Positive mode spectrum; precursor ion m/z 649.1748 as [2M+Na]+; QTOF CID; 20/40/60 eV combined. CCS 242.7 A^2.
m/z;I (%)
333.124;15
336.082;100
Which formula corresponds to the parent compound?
C15H14F3NO3
